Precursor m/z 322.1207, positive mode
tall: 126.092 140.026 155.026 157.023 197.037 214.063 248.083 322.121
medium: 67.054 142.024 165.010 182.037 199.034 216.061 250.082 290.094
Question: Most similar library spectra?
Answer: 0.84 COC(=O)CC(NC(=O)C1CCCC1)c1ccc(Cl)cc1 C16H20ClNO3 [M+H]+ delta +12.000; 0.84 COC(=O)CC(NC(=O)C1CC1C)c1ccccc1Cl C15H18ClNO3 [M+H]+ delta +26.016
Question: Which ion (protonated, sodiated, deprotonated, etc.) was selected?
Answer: [M+H]+
Question: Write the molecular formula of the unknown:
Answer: C17H20ClNO3
Question: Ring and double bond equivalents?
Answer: 8
Question: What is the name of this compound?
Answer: methyl 3-(2-chlorophenyl)-3-[2-(cyclopent-2-en-1-yl)acetamido]propanoate
Question: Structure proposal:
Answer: COC(=O)CC(NC(=O)CC1C=CCC1)c1ccccc1Cl
Question: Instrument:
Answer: Bruker timsTOF Pro 2
Question: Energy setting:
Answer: 20 eV
Question: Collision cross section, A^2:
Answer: 170.0
